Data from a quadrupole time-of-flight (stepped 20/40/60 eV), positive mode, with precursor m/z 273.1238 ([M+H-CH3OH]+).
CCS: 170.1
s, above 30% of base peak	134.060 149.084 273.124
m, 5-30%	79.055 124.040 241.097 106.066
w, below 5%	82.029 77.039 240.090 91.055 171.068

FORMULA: C16H20N2O4
SMILES: COC(OC)c1ccc(CNC(=O)c2nc(C)oc2C)cc1
